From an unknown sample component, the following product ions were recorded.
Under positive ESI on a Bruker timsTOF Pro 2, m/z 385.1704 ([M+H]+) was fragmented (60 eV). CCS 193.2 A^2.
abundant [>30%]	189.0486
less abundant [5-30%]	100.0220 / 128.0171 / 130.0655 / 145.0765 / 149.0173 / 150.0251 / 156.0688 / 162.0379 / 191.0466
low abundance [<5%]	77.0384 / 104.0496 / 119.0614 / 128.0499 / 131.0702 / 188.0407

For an [M+H]+ ion, the uncharged species has mass 385.1704 - 1.0073 = 384.1631 Da.
Formula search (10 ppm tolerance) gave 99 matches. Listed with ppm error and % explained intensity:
C17H25FN4O3S 0.0 ppm, 94%
C18H29N2O3PS -1.4 ppm, 94%
C19H29ClN2O2S -1.8 ppm, 94%
C20H24N4O2S +2.9 ppm, 94%
Tie-break: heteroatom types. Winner C20H24N4O2S (+2.9 ppm, RDBE 11); runner-up C17H25FN4O3S needs more element kinds.
Breaking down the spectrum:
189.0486 C10H9N2S+, loss of C10H16N2O2
150.0251 C7H6N2S+, loss of C13H19N2O2
119.0614 C7H7N2+, loss of C13H18N2O2S
104.0496 C7H6N+, loss of C13H19N3O2S
100.0220 C4H6NS+, loss of C16H19N3O2
Fragment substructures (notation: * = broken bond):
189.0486 *Cc1csc(N(*)c2ccccc2)n1
100.0220 *Cc1csc(*)n1
Record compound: N-{4-[(4-cyclopropanecarbonylpiperazin-1-yl)methyl]-1,3-thiazol-2-yl}-N-phenylacetamide [C20H24N4O2S] CC(=O)N(c1ccccc1)c1nc(CN2CCN(C(=O)C3CC3)CC2)cs1
